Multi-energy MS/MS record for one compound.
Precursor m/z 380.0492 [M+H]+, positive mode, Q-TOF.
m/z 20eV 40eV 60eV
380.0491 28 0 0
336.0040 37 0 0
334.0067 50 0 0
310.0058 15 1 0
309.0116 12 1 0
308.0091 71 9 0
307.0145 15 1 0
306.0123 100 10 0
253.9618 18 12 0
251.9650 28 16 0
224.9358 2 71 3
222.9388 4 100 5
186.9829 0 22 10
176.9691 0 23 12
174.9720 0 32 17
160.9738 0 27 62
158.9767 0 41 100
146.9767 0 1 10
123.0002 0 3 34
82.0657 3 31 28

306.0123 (C12H14Cl2NO2S+) rules the low-energy spectrum, and 158.9767 (C7H5Cl2+) rules the high-energy one.
{"formula": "C15H19Cl2NO4S", "smiles": "CCOC(=O)C1CCN(S(=O)(=O)c2cc(C)c(Cl)cc2Cl)CC1"}
